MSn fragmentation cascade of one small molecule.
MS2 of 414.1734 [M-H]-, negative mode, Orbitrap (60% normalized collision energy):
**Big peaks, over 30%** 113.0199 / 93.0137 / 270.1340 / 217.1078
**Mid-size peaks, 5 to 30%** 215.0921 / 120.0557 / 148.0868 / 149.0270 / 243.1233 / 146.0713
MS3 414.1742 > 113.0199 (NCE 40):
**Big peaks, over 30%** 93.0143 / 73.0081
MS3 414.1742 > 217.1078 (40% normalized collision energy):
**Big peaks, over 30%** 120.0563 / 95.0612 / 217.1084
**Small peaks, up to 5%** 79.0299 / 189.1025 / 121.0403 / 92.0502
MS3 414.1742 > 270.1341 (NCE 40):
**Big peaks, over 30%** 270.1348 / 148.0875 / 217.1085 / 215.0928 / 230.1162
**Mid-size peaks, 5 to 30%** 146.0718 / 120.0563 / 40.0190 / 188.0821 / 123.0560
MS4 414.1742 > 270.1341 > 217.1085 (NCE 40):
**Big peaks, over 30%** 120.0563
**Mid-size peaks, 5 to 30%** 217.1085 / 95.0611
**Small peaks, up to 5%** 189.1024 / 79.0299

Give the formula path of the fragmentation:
C21H22F2N5O2- -(C15H19N5O2)-> C6H3F2-
C21H22F2N5O2- -(C10H9F2NO)-> C11H13N4O-
C21H22F2N5O2- -(C7H6F2O)-> C14H16N5O- -(C3H3N)-> C11H13N4O-
formula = C21H23F2N5O2
smiles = Cc1nn(-c2nc(=O)c(C)c(C)[nH]2)c(C)c1CCC(=O)NCc1c(F)cccc1F
